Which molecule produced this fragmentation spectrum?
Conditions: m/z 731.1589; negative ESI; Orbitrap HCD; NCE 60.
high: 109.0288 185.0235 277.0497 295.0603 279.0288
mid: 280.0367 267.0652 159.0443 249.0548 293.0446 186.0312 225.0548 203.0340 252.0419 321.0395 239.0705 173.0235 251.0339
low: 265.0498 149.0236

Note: [M-H]- assumed; M = 731.1589 + 1.0073 = 732.1662 Da.
Mass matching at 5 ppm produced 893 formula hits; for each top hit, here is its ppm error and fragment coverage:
C29H33FN2O19 0.0 ppm, 100%
C43H29N2O8P 0.0 ppm, 100%
C33H28N6O14 -0.2 ppm, 100%
C37H32O16 -3.9 ppm, 100%
Tie-break: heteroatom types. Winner C37H32O16 (-3.9 ppm, RDBE 22); runner-up C33H28N6O14 needs more element kinds.
Sub-formulas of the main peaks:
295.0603 C17H11O5-, loss of C20H20O11
280.0367 C16H8O5-, loss of C21H23O11
279.0288 C16H7O5-, loss of C21H24O11
277.0497 C17H9O4-, loss of C20H22O12
267.0652 C16H11O4-, loss of C21H20O12
249.0548 C16H9O3-, loss of C21H22O13
185.0235 C11H5O3-, loss of C26H26O13
159.0443 C10H7O2-, loss of C27H24O14
109.0288 C6H5O2-, loss of C31H26O14
The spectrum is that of 9''-Methyl salvianolate B, C37H32O16, SMILES COC(=O)C(Cc1ccc(O)c(O)c1)OC(=O)C1c2c(C=CC(=O)OC(Cc3ccc(O)c(O)c3)C(=O)O)ccc(O)c2OC1c1ccc(O)c(O)c1.
